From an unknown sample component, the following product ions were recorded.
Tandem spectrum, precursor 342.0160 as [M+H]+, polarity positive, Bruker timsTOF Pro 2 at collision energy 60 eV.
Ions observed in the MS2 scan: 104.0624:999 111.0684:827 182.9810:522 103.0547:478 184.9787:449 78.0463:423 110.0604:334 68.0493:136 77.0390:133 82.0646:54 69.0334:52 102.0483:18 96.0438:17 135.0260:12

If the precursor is [M+H]+, then M = 342.0160 - 1.0073 = 341.0087 Da.
Allowing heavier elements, C14H16BrNO2S fits at +0.6 ppm (RDBE 7).
Assign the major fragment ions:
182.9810 C8H8Br+, loss of C6H9NO2S
111.0684 C6H9NO+, loss of C8H8BrOS
110.0604 C6H8NO+, loss of C8H9BrOS
104.0624 C8H8+, loss of C6H9BrNO2S
103.0547 C8H7+, loss of C6H10BrNO2S
Portions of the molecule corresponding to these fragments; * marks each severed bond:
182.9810 *Cc1ccc(Br)cc1C
111.0684 *Cc1nc(C)c(C)o1
110.0604 *Cc1nc(C)c(C)o1
104.0624 *Cc1ccc(*)cc1C
It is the C14H16BrNO2S compound drawn as Cc1cc(Br)ccc1CS(=O)Cc1nc(C)c(C)o1.
